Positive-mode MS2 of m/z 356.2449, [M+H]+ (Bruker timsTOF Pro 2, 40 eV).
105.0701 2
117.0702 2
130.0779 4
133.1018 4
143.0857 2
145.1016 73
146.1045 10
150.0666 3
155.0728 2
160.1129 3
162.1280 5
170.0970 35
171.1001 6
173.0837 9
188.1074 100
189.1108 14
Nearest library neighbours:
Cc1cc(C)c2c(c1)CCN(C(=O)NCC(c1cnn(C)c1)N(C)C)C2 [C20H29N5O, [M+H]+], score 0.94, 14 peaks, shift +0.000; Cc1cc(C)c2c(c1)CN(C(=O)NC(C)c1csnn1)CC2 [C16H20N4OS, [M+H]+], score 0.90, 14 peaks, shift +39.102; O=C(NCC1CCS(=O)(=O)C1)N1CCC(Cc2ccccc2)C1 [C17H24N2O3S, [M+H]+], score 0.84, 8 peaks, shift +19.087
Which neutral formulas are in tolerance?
C20H29N5O (+1.2 ppm), C15H29F4N5 (+4.8 ppm), C15H35FN3O3P (-6.7 ppm), C16H35ClFN3O2 (-7.2 ppm); 19 CHNOPSFCl formulas within 10 ppm
Formula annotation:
C20H29N5O
Tentative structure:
CN(C)C(CNC(=O)N1CCc2c(C)cc(C)cc2C1)c1cnn(C)c1
